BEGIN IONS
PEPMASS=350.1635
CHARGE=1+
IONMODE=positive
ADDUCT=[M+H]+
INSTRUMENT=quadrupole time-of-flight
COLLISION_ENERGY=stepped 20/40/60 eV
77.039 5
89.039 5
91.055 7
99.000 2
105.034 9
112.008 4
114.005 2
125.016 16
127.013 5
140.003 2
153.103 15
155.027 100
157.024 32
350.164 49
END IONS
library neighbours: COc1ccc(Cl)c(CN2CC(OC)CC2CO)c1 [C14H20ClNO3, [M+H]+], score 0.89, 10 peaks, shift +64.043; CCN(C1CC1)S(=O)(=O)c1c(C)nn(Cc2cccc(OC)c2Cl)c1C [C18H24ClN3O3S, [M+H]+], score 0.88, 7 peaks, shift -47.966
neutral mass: 349.1557
formula: C18H24ClN3O2
precursor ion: C18H25ClN3O2+
diagnostic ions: 125.016 = chlorobenzyl; 91.055 = benzyl/tropylium; 77.039 = phenyl
groups: methoxy, tertiary amine, benzene ring, piperidine, aryl chloride
smiles: CCc1nnc(C2CCCN(Cc3ccc(Cl)c(OC)c3)C2C)o1
name: (2S,3S)-1-[(4-chloro-3-methoxyphenyl)methyl]-3-(5-ethyl-1,3,4-oxadiazol-2-yl)-2-methylpiperidine
